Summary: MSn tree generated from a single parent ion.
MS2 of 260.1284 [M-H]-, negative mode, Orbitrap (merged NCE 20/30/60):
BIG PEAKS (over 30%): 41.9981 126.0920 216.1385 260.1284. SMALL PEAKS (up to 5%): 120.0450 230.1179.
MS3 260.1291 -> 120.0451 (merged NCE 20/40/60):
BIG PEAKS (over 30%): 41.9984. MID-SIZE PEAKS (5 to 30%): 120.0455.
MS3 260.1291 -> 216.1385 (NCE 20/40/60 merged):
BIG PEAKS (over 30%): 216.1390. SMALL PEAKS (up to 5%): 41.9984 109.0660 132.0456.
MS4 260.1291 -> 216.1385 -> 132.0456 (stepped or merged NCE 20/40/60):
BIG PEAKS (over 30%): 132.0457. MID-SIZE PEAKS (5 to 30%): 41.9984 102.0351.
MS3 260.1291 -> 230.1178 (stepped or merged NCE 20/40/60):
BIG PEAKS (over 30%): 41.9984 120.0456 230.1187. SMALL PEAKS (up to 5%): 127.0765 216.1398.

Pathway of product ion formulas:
C15H18NO3- -(C8H12O2)-> C7H6NO-
C15H18NO3- -(CO2)-> C14H18NO- -(C6H12)-> C8H6NO-
C15H18NO3- -(CH2O)-> C14H16NO2-
Q: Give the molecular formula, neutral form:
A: C15H19NO3
Q: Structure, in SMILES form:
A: c1cc(CNC(=O)CCC2CCC2)ccc1C(=O)O
